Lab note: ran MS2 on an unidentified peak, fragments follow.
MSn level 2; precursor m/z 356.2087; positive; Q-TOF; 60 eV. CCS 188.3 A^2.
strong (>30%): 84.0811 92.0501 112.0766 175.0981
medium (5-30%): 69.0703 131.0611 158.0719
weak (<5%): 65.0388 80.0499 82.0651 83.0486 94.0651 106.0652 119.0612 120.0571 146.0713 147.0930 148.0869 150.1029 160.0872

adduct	[M+H]+
neutral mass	355.2008
precursor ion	C19H26N5O2+
fragments	112.0766 C6H10NO+, 92.0501 C6H6N+, 84.0811 C5H10N+
diagnostic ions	84.0811 = tetrahydropyridinium (piperidine type)
formula	C19H25N5O2
name	1-butanoyl-N-{1-[(pyridin-2-yl)methyl]-1H-pyrazol-4-yl}piperidine-3-carboxamide
smiles	C1CCC(C(=O)Nc2cnn(Cc3ccccn3)c2)CN1C(=O)CCC
